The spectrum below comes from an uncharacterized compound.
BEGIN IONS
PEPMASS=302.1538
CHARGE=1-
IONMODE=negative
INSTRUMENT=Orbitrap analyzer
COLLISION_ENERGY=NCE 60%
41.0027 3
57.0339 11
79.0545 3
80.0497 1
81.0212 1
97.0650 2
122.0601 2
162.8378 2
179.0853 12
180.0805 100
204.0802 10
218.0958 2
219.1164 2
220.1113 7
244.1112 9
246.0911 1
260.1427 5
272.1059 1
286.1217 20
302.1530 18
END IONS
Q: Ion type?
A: [M-H]-
Q: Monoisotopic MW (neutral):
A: 303.1623
Q: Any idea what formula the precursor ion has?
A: C21H20NO-
Q: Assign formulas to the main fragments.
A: 286.1217 C20H16NO-; 180.0805 C13H10N-; 179.0853 C14H11-
Q: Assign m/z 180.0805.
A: C13H10N-
Q: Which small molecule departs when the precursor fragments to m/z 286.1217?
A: CH4
Q: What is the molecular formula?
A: C21H21NO
Q: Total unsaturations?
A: 12
Q: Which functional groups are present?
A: ketone; aniline nitrogen; benzene ring
Q: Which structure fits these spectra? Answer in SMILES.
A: CC1(C)CC(=O)C=C(Nc2ccc3c(c2)Cc2ccccc2-3)C1
